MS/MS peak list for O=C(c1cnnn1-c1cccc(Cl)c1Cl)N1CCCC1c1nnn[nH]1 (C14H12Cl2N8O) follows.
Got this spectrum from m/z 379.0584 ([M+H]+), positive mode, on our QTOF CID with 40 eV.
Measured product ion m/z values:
strong (>30%): 70.066 183.972 211.967
medium (5-30%): 156.961 168.079 171.972 202.042 203.044 275.069
Collision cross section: 179.7
